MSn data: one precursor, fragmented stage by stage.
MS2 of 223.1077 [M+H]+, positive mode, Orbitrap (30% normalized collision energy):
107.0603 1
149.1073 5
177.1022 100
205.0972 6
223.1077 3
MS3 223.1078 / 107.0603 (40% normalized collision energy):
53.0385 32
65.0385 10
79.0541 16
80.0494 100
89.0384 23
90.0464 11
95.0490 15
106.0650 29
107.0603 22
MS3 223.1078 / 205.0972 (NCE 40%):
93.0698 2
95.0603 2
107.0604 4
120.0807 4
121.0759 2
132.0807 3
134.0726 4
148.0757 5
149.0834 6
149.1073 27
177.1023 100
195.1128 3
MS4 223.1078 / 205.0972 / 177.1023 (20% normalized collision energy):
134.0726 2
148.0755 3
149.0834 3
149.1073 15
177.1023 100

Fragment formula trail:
C11H15N2O3+, minus C5H8O3 gives C6H7N2+
C11H15N2O3+, minus H2O gives C11H13N2O2+, minus CO gives C10H13N2O+
- Which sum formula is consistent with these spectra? C11H14N2O3
- SMILES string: c12cc(=O)n(CC(=O)O)nc1CCCCC2
